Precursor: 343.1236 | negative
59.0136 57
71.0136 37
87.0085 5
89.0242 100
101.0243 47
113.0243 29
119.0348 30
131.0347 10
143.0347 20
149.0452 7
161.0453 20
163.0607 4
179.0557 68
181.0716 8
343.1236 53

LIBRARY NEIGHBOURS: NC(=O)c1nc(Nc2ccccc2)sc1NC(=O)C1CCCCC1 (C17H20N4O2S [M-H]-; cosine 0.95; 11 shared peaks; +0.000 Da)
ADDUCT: [M-H]-
FORMULA: C12H24O11
SMILES: OCC(O)C(O)C(OC1OC(CO)C(O)C(O)C1O)C(O)CO
INSTRUMENT: Orbitrap ID-X
COLLISION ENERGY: 20% (normalized)
